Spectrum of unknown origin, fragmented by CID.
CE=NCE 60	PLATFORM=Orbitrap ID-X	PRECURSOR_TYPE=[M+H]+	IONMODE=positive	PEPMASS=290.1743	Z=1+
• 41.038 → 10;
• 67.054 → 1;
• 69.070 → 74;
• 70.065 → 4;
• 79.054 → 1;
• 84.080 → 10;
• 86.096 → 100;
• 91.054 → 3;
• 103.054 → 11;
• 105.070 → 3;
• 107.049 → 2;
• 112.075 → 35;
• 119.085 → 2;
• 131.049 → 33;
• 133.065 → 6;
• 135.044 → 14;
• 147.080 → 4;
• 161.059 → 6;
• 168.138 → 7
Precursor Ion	C17H24NO3+
Fragments	112.075 C6H10NO+; 86.096 C5H12N+; 69.070 C5H9+
Diagnostic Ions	135.044 = methylenedioxybenzyl or methoxybenzoyl, 84.080 = tetrahydropyridinium (piperidine type)
Formula	C17H23NO3
Class	Organoheterocyclic compounds > Benzodioxoles
Groups	amide; benzene ring; piperidine
Smiles	O=C(CCCCc1ccc2c(c1)OCO2)N1CCCCC1
Name	Tetrahydropiperine
